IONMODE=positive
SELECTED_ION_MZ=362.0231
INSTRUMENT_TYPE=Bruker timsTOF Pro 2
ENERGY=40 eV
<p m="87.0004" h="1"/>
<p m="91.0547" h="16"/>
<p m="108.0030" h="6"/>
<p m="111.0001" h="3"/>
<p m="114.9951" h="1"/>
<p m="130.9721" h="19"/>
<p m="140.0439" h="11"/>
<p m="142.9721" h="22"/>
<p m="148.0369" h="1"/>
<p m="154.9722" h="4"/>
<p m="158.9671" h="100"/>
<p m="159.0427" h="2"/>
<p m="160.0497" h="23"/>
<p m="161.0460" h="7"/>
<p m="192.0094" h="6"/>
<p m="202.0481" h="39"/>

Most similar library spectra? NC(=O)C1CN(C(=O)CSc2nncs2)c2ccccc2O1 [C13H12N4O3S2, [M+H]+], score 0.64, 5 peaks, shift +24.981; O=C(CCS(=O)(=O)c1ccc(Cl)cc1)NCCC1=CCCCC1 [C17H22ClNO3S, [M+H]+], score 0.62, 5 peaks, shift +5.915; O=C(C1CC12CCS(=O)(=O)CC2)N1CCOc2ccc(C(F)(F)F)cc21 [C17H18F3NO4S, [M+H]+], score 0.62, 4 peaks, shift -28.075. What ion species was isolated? [M+H]+. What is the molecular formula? C15H11ClF3NO2S. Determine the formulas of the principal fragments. 202.0481 C9H7F3NO+; 158.9671 C6H4ClOS+; 154.9722 C7H4ClS+; 142.9721 C6H4ClS+; 130.9721 C5H4ClS+. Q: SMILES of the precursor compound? C(F)(F)(F)c1ccc(NC(=O)CS(=O)c2ccc(Cl)cc2)cc1. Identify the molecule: 2-(4-chlorobenzenesulfinyl)-N-[4-(trifluoromethyl)phenyl]acetamide.
